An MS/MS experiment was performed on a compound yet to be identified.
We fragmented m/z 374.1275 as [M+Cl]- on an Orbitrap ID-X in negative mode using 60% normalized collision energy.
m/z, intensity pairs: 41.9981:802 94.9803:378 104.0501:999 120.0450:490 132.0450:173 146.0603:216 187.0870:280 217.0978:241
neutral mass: 339.1583
diagnostic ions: 41.9981 = cyanate
formula: C19H21N3O3
smiles: O=C(NC(Cc1cccnc1)C(=O)NC1CCOC1)c1ccccc1
